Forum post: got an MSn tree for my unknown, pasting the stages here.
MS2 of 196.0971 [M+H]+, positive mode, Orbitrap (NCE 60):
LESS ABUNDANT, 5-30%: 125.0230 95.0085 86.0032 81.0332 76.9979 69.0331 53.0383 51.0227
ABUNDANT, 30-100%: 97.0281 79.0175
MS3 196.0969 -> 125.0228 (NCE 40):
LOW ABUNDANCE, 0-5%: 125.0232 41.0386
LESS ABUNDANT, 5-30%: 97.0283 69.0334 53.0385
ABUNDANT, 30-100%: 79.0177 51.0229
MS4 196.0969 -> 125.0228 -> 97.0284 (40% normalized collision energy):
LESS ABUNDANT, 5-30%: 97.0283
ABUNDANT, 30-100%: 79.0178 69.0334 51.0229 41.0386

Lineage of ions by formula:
C10H14NO3+ -(C4H9N)-> C6H5O3+ -(CO)-> C5H5O2+
Q: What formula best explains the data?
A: C10H13NO3
Q: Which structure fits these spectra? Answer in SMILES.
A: O=C(O)c1ccc(CN2CCCC2)o1
